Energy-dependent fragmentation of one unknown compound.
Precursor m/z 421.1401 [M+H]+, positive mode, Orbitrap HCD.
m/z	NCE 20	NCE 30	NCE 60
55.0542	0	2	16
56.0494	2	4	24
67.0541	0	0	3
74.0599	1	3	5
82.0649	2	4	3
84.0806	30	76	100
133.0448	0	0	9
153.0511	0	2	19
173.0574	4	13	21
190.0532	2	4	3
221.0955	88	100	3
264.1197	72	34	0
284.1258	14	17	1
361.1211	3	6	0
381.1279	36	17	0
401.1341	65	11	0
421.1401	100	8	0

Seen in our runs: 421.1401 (C18H24F3N2O4S+) tops the low-energy scan, 84.0806 (C5H10N+) tops the high-energy scan.
Q: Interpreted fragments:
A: 401.1341 C18H23F2N2O4S+; 381.1279 C18H22FN2O4S+; 284.1258 C15H17F3NO+; 264.1197 C15H16F2NO+; 221.0955 C8H17N2O3S+; 173.0574 C9H8F3+; 153.0511 C9H7F2+; 84.0806 C5H10N+
Q: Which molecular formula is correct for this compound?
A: C18H23F3N2O4S
Q: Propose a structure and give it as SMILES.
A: CNC(=O)CS(=O)(=O)C1CCN(C(=O)CCc2ccc(C(F)(F)F)cc2)CC1
